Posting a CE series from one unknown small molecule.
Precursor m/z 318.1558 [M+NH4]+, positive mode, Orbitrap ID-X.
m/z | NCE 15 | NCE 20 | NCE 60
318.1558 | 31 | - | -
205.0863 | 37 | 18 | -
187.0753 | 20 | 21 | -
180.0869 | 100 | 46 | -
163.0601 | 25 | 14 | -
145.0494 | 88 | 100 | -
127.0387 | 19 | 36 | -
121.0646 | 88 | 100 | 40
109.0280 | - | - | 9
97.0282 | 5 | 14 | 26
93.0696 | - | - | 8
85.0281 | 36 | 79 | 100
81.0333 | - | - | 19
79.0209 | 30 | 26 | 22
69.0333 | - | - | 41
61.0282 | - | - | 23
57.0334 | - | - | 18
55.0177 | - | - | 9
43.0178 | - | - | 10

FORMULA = C14H20O7
CLASS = Carbohydrates and carbohydrate conjugates
NP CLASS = Shikimates and Phenylpropanoids > Phenylethanoids (C6-C2)
SMILES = OCCc1ccc(OC2OC(CO)C(O)C(O)C2O)cc1
NAME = Icariside D2
REPORTED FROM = Rhodiola crenulata
